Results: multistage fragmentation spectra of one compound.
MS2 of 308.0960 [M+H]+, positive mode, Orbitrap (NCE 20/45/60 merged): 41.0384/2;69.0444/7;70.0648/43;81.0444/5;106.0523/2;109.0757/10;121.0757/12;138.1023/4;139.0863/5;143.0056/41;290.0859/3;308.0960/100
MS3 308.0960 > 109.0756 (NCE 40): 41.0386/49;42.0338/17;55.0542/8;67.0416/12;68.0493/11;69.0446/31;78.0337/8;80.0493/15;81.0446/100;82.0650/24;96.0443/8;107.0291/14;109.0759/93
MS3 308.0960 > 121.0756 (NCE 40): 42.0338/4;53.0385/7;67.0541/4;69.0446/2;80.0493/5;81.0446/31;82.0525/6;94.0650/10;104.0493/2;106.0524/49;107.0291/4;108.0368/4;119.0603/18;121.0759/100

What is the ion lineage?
C15H16ClFN3O+ -(C9H7ClFNO)-> C6H9N2+
C15H16ClFN3O+ -(C8H7ClFNO)-> C7H9N2+
Write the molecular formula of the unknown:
C15H15ClFN3O
Structure, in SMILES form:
O=C(Cc1c(F)cccc1Cl)N1CC(Cn2ccnc2)C1
